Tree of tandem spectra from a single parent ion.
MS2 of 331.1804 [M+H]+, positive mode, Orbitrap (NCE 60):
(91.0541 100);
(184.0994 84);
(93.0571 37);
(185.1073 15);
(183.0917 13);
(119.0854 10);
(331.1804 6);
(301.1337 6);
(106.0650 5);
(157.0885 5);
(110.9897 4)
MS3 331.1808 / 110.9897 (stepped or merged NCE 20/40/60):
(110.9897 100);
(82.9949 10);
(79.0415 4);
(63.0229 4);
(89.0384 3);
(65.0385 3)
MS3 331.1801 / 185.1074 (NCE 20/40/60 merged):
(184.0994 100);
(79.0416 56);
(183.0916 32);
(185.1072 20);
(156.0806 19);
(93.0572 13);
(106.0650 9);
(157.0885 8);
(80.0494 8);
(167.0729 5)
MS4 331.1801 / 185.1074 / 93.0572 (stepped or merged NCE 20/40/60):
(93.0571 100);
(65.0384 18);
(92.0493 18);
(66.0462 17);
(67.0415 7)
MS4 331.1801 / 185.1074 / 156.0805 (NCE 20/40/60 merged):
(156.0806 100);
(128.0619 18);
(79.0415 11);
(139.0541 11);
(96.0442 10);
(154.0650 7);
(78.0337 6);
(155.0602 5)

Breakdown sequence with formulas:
C22H23N2O+, minus C10H10O gives C12H13N2+, minus C6H6N gives C6H7N+
C22H23N2O+, minus C10H10O gives C12H13N2+, minus CH3N gives C11H10N+
1. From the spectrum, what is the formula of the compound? C22H22N2O
2. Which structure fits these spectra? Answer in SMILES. CCC(C(=O)Nc1ccc(Cc2ccncc2)cc1)c1ccccc1
